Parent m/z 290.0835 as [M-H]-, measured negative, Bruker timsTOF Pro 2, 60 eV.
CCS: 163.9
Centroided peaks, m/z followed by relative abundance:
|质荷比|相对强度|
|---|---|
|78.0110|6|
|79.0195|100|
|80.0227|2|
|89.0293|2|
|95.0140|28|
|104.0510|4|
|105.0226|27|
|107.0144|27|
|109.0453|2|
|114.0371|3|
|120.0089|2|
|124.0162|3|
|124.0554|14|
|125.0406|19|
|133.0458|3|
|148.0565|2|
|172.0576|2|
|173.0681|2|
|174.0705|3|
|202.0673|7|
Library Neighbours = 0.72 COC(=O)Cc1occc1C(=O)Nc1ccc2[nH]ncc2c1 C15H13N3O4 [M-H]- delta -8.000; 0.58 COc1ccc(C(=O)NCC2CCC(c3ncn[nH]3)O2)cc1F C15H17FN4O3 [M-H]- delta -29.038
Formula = C15H14FNO4
Fragments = 202.0673 C12H9FNO-; 124.0554 C7H7FN-; 105.0226 C6H3NO-; 104.0510 C7H6N-; 95.0140 C5H3O2-; 79.0195 C5H3O-; 78.0110 C5H2O-
Smiles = COC(=O)Cc1occc1C(=O)Nc1ccc(C)c(F)c1
